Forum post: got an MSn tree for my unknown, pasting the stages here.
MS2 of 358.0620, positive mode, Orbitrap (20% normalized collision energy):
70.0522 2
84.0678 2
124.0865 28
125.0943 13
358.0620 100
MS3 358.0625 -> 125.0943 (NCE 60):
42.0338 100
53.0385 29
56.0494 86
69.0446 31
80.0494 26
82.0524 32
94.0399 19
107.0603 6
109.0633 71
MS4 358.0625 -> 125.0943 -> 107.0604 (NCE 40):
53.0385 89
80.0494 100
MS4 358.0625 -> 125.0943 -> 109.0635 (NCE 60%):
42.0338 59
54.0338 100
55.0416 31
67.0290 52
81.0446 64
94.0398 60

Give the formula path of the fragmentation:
C14H17ClN3O4S+ -(C8H6ClO4S)-> C6H11N3+ -(H4N)-> C6H7N2+
C14H17ClN3O4S+ -(C8H6ClO4S)-> C6H11N3+ -(CH4)-> C5H7N3+
Q: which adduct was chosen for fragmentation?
[M+H]+
Give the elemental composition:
C14H16ClN3O4S
Compound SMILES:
CCc1nn(C)cc1NS(=O)(=O)c1cc2c(cc1Cl)OCCO2
